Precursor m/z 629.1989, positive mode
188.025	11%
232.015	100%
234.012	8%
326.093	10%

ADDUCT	[2M+Na]+
FORMULA	C15H17N3O2S
FRAGMENTS	188.025 C7H7N3NaS+
GROUPS	ester; pyrazole; thiazole
SMILES	Cn1cc(-c2nc(C(=O)OC3CC4CCC3C4)cs2)cn1
INSTRUMENT	Bruker timsTOF Pro 2
COLLISION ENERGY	60 eV
CCS	253.5
